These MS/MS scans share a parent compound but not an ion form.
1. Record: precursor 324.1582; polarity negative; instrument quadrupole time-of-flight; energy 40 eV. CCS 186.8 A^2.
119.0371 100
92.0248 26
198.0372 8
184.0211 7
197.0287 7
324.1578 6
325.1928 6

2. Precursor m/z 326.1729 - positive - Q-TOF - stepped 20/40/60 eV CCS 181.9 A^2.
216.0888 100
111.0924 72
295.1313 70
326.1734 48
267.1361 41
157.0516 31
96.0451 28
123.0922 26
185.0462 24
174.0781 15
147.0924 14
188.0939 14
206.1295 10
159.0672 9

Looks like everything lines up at 325.1655 from 324.1582 as [M-H]-, 325.1656 from 326.1729 as [M+H]+ neutral.
Q: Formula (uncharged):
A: C16H19N7O
Q: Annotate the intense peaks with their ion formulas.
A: from the [M+H]+ precursor, 295.1313 C15H15N6O+; 267.1361 C14H15N6+; 216.0888 C10H10N5O+; 157.0516 C8H5N4+; 111.0924 C6H11N2+
Q: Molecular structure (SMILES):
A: Cc1nn(C)c(C)c1C1C(Nc2cnc(C#N)cn2)CC(=O)N1C
